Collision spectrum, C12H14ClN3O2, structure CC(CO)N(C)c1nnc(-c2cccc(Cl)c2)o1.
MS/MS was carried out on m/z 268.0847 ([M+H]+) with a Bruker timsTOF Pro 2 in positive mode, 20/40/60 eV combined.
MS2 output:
strong (>30%): 111.000 [C6H4Cl+] 138.995
medium (5-30%): 75.024 [C6H3+] 250.074 [C12H13ClN3O+]
weak (<5%): 74.016 [C6H2+] 268.085 [C12H15ClN3O2+]
